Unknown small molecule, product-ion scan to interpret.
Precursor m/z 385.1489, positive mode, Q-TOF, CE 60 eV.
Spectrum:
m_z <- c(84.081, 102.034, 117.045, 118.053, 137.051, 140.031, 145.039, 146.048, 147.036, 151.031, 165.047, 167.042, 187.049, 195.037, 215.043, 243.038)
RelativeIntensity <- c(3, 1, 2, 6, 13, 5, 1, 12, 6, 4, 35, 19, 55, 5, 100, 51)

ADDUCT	[M+H]+
FRAGMENTS	243.038 C10H6F3N2O2+, 215.043 C9H6F3N2O+, 187.049 C8H6F3N2+, 167.042 C8H5F2N2+, 84.081 C5H10N+
FORMULA	C17H19F3N4O3
RDBE	9
SMILES	CNC(=O)C1(C)CCN(C(=O)c2ccc3c(c2)[nH]c(=O)n3CC(F)(F)F)C1
